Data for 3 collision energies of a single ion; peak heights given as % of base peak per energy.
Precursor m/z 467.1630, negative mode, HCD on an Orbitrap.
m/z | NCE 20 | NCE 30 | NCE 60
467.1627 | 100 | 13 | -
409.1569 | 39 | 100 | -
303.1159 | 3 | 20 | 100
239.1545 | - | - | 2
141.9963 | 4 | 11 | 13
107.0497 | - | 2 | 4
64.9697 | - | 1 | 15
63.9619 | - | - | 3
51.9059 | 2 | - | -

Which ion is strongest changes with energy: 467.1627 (C25H27N2O5S-) at the low end, 303.1159 (C16H19N2O2S-) at the high end.
Precursor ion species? [M-H]-
Fragment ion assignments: 409.1569 C23H25N2O3S-, 303.1159 C16H19N2O2S-, 141.9963 C5H4NO2S-, 64.9697 HO2S-
Give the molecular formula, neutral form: C25H28N2O5S
Which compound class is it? Benzenoids > Benzene and substituted derivatives > Phenoxyacetic acid derivatives
Structure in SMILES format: CC(C)(C)c1ccc(CN(Cc2cccc(OCC(=O)O)c2)S(=O)(=O)c2cccnc2)cc1
Compound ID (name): Evatanepag
